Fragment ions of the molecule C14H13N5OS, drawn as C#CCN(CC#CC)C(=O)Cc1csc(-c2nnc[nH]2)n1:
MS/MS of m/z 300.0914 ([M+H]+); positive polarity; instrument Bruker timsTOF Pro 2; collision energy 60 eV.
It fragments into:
70.995 999
77.038 25
93.058 49
95.036 346
121.052 29
165.024 473
